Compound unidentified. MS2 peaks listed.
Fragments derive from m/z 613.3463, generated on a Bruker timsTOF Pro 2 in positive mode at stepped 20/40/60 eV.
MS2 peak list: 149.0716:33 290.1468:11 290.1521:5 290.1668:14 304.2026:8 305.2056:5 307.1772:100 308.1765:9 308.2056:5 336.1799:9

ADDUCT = [2M+H]+
FORMULA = C15H22N4O3
SMILES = COCC1(C(N)=O)CCCN1C(=O)c1ccc(N(C)C)nc1
